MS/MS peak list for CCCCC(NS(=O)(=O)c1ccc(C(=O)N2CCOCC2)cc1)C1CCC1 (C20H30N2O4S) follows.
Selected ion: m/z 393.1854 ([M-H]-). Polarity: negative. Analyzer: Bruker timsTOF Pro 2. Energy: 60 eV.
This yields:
121.029, 3
190.087, 100 "C11H12NO2-"
205.098, 5
206.082, 54
254.049, 27 "C11H12NO4S-"
CCS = 201.0
